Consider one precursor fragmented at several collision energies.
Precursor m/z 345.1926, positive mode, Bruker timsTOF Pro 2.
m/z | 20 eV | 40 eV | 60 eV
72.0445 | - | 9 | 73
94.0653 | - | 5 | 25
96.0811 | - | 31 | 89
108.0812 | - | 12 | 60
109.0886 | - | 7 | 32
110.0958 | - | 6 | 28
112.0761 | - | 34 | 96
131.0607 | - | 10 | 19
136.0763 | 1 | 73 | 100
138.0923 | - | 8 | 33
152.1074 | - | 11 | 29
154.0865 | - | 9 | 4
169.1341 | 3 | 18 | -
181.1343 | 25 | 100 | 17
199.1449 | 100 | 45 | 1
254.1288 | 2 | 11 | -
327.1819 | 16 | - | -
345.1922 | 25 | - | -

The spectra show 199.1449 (C10H19N2O2+) as the strongest signal at low energy, with 136.0763 (C8H10NO+) taking its place at high energy.
{"adduct": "[M+H]+", "fragments": "327.1819 C18H23N4O2+; 254.1288 C15H16N3O+; 199.1449 C10H19N2O2+; 181.1343 C10H17N2O+; 169.1341 C9H17N2O+; 152.1074 C9H14NO+; 138.0923 C8H12NO+; 136.0763 C8H10NO+", "formula": "C18H24N4O3", "name": "2-{3-hydroxy-1-[(3-phenyl-1,2,4-oxadiazol-5-yl)methyl]piperidin-3-yl}-N,N-dimethylacetamide", "smiles": "CN(C)C(=O)CC1(O)CCCN(Cc2nc(-c3ccccc3)no2)C1"}
